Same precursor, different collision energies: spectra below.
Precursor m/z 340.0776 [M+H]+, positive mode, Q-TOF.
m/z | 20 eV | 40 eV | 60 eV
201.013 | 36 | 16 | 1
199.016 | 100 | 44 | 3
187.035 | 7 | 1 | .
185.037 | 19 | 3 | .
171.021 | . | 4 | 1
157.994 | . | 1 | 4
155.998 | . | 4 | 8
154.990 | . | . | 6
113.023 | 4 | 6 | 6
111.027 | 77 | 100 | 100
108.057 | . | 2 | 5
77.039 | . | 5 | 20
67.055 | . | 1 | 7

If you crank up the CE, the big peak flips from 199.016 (C9H8ClO3+) to 111.027 (C6H7S+).
Fragments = 199.016 C9H8ClO3+; 111.027 C6H7S+; 77.039 C6H5+
Formula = C16H18ClNO3S
Smiles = COc1cc(C(=O)N(C)Cc2sccc2C)cc(Cl)c1OC
